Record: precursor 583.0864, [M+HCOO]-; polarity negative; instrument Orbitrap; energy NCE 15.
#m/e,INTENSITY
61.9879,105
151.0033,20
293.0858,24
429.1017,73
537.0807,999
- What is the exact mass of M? 538.0900
- From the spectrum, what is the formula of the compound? C30H18O10
- What's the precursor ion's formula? C31H19O12-
- Peak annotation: 537.0807 C30H17O10-
- Unsaturation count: 22
- Which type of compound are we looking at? Phenylpropanoids and polyketides > Flavonoids > Biflavonoids and polyflavonoids
- Structure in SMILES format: O=c1c(-c2c(O)cc(O)c3c(=O)cc(-c4ccc(O)cc4)oc23)c(-c2ccc(O)cc2)oc2cc(O)cc(O)c12
- Which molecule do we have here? 3,8'-Biapigenin
